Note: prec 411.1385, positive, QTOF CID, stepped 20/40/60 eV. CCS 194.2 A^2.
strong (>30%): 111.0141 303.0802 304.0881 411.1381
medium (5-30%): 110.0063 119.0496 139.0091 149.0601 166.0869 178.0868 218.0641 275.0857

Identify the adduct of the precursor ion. [M+H]+. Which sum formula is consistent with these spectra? C22H22N2O4S. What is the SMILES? Cc1ccc(OCc2nc(CC(=O)NCC3COc4ccccc4O3)cs2)cc1. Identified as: N-[(2,3-dihydro-1,4-benzodioxin-2-yl)methyl]-2-{2-[(4-methylphenoxy)methyl]-1,3-thiazol-4-yl}acetamide.
